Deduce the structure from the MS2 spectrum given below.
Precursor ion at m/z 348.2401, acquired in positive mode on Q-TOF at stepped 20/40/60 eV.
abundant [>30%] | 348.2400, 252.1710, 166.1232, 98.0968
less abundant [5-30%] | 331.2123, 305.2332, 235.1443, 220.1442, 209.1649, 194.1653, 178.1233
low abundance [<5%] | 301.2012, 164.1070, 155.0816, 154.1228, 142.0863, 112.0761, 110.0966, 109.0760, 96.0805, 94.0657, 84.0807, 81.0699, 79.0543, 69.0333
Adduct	[M+H]+
Formula	C18H29N5O2
Smiles	Cc1cc(C)n(CC2CCCCN2C(=O)C2CCCN(C(N)=O)C2)n1
Name	3-{2-[(3,5-dimethyl-1H-pyrazol-1-yl)methyl]piperidine-1-carbonyl}piperidine-1-carboxamide
